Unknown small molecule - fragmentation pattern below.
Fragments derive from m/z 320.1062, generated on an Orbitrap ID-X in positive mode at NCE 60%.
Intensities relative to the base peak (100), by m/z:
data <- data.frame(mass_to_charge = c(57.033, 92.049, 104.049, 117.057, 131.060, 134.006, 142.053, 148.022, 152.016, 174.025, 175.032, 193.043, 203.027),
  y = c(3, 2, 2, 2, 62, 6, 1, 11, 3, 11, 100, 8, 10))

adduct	[M+H]+
fragments	175.032 C9H7N2S+; 174.025 C9H6N2S+; 131.060 C8H7N2+
formula	C15H17N3O3S
smiles	O=C(NCC1COCCO1)c1cccc(Nc2nccs2)c1
